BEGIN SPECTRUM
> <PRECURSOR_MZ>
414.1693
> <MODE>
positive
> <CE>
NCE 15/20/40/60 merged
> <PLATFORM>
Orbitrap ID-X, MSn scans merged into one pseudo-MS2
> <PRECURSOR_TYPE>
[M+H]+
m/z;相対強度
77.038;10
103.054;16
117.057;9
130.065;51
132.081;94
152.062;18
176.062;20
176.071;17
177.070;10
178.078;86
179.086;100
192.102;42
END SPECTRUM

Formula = C26H23NO4
Precursor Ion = C26H24NO4+
Smiles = O=C(O)CC1Cc2ccccc2CN1C(=O)OCC1c2ccccc2-c2ccccc21
